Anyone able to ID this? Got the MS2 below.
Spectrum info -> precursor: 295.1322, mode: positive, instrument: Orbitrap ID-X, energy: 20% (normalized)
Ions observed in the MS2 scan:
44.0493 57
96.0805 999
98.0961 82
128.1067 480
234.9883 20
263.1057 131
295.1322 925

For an [M+H]+ ion, the uncharged species has mass 295.1322 - 1.0073 = 294.1249 Da.
formula_candidates=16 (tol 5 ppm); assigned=C14H19ClN4O; error=+0.6 ppm; rdbe=7
Interpretation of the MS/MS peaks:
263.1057 C13H16ClN4+, loss of methanol (CH4O)
128.1067 C7H14NO+, loss of C7H6ClN3
98.0961 C6H12N+, loss of C8H8ClN3O
96.0805 C6H10N+, loss of C8H10ClN3O
44.0493 C2H6N+, loss of C12H14ClN3O
Fragment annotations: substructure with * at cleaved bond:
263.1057 *CC1(CNc2nc(C)c(C#N)cc2Cl)CCCN1
128.1067 *CC1(COC)CCCN1
98.0961 *CC1(C*)CCCN1
96.0805 *CC1(C*)CCCN1
Structure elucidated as COCC1(CNc2nc(C)c(C#N)cc2Cl)CCCN1; its formula is C14H19ClN4O.
